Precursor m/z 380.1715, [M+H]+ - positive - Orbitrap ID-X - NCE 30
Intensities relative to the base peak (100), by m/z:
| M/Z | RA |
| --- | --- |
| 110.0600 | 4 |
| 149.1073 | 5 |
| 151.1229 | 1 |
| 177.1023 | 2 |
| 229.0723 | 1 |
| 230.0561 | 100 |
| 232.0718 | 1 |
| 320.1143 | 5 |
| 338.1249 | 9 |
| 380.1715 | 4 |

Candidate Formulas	C20H21N5O3 (-0.6 ppm), C15H24F3N5OS (-3.0 ppm), C9H24ClF2N9O3 (-4.3 ppm); 37 CHNOPSFCl formulas within 5 ppm
Formula	C20H21N5O3
Precursor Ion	C20H22N5O3+
Groups	amide, pyridine, pyrimidine
Smiles	CC(C)N(Cc1ccccn1)C(=O)c1cnc2c(c1)c(=O)[nH]c(=O)n2C1CC1
